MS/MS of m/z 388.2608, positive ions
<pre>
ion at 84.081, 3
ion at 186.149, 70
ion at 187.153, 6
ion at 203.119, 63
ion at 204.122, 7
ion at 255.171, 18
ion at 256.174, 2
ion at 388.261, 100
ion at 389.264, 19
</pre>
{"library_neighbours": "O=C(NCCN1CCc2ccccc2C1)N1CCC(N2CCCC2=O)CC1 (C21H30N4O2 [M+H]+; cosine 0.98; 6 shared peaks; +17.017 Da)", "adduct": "[M+H]+", "candidate_formulas": "C22H33N3O3 (+3.4 ppm), C19H37N3O3S (-5.3 ppm), C16H34N7O2P (+6.1 ppm); 30 CHNOPSFCl formulas within 10 ppm", "formula": "C22H33N3O3", "precursor_ion": "C22H34N3O3+", "smiles": "O=C(NCCN1CCc2ccccc2C1)N1CCC(OCC2CCCO2)CC1", "instrument": "Bruker timsTOF Pro 2", "collision_energy": "20 eV", "ccs": "198.9"}
